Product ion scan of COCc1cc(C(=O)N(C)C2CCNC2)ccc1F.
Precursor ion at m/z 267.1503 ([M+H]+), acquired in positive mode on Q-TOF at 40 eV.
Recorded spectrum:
dominant (above 30% of base peak) at m/z 167.051 / 107.029 / 137.040.
intermediate (5-30%) at m/z 109.045 / 139.056.
CCS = 166.3
